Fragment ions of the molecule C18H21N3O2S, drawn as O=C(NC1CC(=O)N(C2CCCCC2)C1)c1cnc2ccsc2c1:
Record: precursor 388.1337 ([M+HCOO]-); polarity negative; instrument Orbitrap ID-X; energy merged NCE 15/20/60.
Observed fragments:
<mz>342.129 134.006 41.998 44.998 159.002 177.996</mz>
<intensity>100 41 13 6 2 2</intensity>
<annotation>"C18H20N3O2S-" "C7H4NS-" "CNO-" "" "C8H3N2S-" ""</annotation>
